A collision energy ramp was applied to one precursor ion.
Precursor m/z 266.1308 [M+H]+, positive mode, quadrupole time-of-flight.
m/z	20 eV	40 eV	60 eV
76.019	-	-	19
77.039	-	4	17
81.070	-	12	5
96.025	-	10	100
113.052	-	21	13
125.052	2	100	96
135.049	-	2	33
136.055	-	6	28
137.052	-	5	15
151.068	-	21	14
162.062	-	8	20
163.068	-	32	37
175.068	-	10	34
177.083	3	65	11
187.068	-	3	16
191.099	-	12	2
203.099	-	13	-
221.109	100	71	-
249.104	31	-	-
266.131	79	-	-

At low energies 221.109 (C12H14FN2O+) dominates the spectrum; 96.025 (C5H3FN+) does so at high energies.
{"formula": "C13H16FN3O2", "smiles": "NC(=O)C12CCOCC1CN(c1ncccc1F)C2", "name": "(3aR,7aR)-2-(3-fluoropyridin-2-yl)-octahydropyrano[3,4-c]pyrrole-7a-carboxamide"}
